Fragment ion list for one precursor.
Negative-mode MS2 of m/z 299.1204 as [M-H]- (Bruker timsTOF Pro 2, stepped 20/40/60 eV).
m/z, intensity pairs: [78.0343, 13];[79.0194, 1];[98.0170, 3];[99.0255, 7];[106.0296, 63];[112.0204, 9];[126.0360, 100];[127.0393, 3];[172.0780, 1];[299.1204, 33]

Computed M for [M-H]-: 299.1204 + 1.0073 = 300.1277
Of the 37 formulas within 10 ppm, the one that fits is C17H17FN2O2 (+0.9 ppm, RDBE 10).
Fragment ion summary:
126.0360 C6H5FNO-, loss of C11H11NO
112.0204 C5H3FNO-, loss of C12H13NO
106.0296 C6H4NO-, loss of C11H12FNO
78.0343 C5H4N-, loss of C12H12FNO2
Compound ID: N-[cyclopropyl(phenyl)methyl]-2-(5-fluoro-2-oxo-1,2-dihydropyridin-1-yl)acetamide; molecular formula C17H17FN2O2; SMILES O=C(Cn1cc(F)ccc1=O)NC(c1ccccc1)C1CC1
